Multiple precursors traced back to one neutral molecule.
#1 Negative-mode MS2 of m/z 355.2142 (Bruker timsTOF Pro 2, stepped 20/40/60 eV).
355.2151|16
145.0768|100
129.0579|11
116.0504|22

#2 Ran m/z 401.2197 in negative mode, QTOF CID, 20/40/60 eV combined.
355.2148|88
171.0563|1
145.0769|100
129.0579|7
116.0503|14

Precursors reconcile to 356.2215 from 355.2142 as [M-H]-, 356.2215 from 401.2197 as [M+HCOO]-.
1. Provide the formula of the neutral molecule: C20H28N4O2
2. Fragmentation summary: from the [M+HCOO]- precursor, 355.2148 C20H27N4O2-, 145.0769 C9H9N2-, 116.0503 C8H6N-
3. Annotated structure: C1CC(O)C(N2CCC(NC(=O)NCc3cc4ccccc4[nH]3)CC2)C1
